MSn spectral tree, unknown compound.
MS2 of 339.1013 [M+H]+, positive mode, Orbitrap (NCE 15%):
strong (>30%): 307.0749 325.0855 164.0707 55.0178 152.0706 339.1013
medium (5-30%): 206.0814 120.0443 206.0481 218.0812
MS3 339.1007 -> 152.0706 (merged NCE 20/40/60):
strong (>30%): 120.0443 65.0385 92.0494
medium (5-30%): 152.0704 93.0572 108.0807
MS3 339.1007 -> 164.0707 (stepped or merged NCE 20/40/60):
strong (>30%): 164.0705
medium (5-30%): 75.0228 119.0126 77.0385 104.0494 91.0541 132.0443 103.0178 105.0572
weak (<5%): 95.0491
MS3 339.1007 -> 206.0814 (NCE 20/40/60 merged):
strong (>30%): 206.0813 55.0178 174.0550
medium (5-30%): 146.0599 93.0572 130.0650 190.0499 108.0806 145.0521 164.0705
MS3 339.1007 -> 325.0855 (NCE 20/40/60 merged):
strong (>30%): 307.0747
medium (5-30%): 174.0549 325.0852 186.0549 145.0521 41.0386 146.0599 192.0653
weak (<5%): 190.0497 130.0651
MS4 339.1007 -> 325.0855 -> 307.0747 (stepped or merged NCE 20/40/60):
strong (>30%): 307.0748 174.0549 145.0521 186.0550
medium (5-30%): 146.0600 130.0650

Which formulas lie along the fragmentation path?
C15H19N2O5S+ -(C7H9NO3S)-> C8H10NO2+
C15H19N2O5S+ -(C6H9NO3S)-> C9H10NO2+
C15H19N2O5S+ -(C4H7NO2S)-> C11H12NO3+
C15H19N2O5S+ -(CH2)-> C14H17N2O5S+ -(H2O)-> C14H15N2O4S+
{"formula": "C15H18N2O5S", "smiles": "COC(=O)c1ccc(NC(=O)C2CN(S(=O)(=O)C3CC3)C2)cc1"}
